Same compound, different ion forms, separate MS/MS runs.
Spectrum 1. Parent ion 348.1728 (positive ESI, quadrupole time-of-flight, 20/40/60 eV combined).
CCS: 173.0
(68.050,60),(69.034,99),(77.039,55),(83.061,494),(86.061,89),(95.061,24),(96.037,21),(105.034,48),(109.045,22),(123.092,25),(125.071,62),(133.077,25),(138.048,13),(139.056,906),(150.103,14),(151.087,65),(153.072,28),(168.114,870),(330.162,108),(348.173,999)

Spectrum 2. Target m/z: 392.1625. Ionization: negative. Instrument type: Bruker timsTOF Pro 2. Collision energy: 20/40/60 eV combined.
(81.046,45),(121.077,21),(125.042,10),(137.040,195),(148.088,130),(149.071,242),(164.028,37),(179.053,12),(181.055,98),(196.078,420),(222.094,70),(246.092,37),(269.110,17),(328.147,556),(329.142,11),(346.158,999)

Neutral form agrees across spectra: 347.1655 from 348.1728 as [M+H]+; 347.1643 from 392.1625 as [M+HCOO]-.
- Neutral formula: C18H22FN3O3
- Main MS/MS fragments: from the [M+H]+ precursor, 330.162 C18H21FN3O2+; 168.114 C8H14N3O+; 139.056 C8H8FO+; 83.061 C4H7N2+; 69.034 C4H5O+
- Proposed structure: COc1ccc(CCC(=O)NC2CC(O)C2n2cc(C)cn2)cc1F
- State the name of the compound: 3-(3-fluoro-4-methoxyphenyl)-N-[(1S,2R,3R)-3-hydroxy-2-(4-methyl-1H-pyrazol-1-yl)cyclobutyl]propanamide
